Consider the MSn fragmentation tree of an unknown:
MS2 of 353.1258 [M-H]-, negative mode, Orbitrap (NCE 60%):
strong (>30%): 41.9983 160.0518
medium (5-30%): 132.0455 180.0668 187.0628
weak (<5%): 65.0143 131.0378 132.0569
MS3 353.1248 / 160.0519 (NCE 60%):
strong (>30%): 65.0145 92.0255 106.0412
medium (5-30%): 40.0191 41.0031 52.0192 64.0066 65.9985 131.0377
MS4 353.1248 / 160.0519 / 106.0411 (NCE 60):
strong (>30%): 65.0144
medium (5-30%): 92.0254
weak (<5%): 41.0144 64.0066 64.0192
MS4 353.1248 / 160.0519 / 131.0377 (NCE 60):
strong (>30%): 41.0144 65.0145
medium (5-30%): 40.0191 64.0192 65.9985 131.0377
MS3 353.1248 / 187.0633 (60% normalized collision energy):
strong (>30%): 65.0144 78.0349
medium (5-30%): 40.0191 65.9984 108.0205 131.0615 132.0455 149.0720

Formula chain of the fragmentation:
C18H17N4O4-, minus C10H11NO3 gives C8H6N3O-, minus C3H2O gives C5H4N3-
C18H17N4O4-, minus C10H11NO3 gives C8H6N3O-, minus HN2 gives C8H5NO-
C18H17N4O4-, minus C9H10O3 gives C9H7N4O-
FORMULA	C18H18N4O4
SMILES	COc1cc(OC)cc(C(=O)N2CCc3nc4cc[nH]n4c(=O)c3C2)c1
